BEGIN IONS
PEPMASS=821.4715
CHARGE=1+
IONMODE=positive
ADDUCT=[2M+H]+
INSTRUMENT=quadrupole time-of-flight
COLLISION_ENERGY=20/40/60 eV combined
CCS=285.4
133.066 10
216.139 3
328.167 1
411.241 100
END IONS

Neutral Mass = 410.2318
Formula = C23H30N4O3
Fragments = 411.241 C23H31N4O3+; 133.066 C9H9O+
Groups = amide, alcohol, benzene ring, piperidine
Smiles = CCc1ccccc1C(=O)N1CCCC(n2ncc(N3CCC(O)CC3)cc2=O)C1
